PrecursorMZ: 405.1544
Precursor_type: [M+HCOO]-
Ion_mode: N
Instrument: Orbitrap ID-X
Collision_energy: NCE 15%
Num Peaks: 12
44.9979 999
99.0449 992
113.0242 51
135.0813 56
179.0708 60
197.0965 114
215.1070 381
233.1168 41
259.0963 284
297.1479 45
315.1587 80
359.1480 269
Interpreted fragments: 359.1480 C20H23O6-, 259.0963 C15H15O4-, 215.1070 C14H15O2-, 99.0449 C5H7O2-, 44.9979 CHO2-. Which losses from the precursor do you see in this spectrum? CH2O2 (formic acid from the adduct) to 359.1480. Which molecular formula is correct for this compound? C20H24O6. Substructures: ester, lactone, ketone, alcohol. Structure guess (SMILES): C=C1C(=O)OC2C(OC(=O)C(C)=CC)C(C)=CC(=O)C=C(C)CC(O)C12.
